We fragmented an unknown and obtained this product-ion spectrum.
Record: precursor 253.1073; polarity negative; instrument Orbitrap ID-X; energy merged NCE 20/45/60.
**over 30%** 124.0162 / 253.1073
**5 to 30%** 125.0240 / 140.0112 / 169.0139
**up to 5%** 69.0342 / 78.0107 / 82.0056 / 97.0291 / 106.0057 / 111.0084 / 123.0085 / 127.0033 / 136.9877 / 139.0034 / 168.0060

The [M-H]- assignment implies a neutral mass of 253.1073 + 1.0073 = 254.1146 Da.
At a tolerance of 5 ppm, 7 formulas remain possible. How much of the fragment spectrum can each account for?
C7H19N4O4P +0.7 ppm, 3%
C14H19FOS +2.0 ppm, 6%
C11H20F2O2S -2.5 ppm, 94%
C13H18O5 -3.3 ppm, 100%
C9H14F4N4 -3.5 ppm, 7%
The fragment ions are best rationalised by C13H18O5 (delta -3.3 ppm, RDBE 5).
Fragments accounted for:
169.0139 C7H5O5-, loss of C6H12; gallate
140.0112 C6H4O4-, loss of C7H13O
139.0034 C6H3O4-, loss of C7H14O
125.0240 C6H5O3-, loss of C7H12O2
124.0162 C6H4O3-, loss of C7H13O2
78.0107 C5H2O-, loss of C8H15O4
To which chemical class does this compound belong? Benzene and substituted derivatives / Benzoic acids and derivatives
This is Hexyl gallate (C13H18O5): c1(C(=O)OCCCCCC)cc(O)c(O)c(O)c1
